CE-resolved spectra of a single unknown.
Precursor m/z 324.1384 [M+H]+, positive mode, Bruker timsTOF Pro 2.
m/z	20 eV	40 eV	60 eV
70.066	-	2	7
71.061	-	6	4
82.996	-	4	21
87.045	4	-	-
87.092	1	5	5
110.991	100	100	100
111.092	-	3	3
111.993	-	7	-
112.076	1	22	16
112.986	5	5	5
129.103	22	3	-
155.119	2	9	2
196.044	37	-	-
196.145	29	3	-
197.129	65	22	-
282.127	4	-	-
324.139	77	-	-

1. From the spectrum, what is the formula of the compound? C15H21N3O3S
2. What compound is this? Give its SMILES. CC(=O)N1CCN(C(=O)CCCNC(=O)c2ccsc2)CC1
